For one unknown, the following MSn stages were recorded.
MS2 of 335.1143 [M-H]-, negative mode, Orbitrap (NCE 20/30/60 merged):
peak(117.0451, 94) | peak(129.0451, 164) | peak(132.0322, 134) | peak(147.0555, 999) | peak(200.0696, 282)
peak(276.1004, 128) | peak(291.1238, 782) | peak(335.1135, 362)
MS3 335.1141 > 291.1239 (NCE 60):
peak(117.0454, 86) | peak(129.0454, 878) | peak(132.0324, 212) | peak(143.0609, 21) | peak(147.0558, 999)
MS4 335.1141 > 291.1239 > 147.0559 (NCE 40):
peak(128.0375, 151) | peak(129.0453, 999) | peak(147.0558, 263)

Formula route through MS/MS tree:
C18H15N4O3- -(CO2)-> C17H15N4O-
{"formula": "C18H16N4O3", "smiles": "COc1ccc(Nc2nccc(Nc3cccc(C(=O)O)c3)n2)cc1"}
